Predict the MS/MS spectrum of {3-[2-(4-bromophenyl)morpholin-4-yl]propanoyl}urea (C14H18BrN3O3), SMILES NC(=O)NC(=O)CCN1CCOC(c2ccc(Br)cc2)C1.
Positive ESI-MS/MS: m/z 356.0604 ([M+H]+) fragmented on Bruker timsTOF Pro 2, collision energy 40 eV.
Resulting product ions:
MZ	Relative [%]
254.018	100
174.092	37
224.007	23
144.081	22
130.065	22
209.992	14
208.984	12
339.033	12
145.088	12
104.063	11
182.981	10
145.052	9
131.073	8
168.965	8
Ion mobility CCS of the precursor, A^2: 179.8
